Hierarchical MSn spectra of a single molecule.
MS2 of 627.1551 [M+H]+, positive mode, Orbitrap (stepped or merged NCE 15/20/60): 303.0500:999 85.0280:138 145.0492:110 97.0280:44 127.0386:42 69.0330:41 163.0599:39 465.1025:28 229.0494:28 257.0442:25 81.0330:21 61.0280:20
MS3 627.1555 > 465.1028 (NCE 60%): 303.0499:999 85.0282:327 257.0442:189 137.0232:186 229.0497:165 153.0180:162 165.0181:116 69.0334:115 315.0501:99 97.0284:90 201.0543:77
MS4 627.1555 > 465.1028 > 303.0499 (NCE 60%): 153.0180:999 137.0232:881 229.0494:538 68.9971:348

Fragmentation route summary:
C27H31O17+ -(C6H10O5)-> C21H21O12+ -(C6H10O5)-> C15H11O7+
- Candidate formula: C27H30O17
- Into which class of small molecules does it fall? Phenylpropanoids and polyketides > Flavonoids
- Biosynthetic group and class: Shikimates and Phenylpropanoids / Flavonoids / Flavonols
- Structure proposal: C1(CO)OC(OCC2OC(Oc3c(-c4ccc(O)c(O)c4)oc4cc(O)cc(O)c4c3=O)C(O)C(O)C2O)C(O)C(O)C1O
- Annotated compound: Quercetin 3-gentiobioside
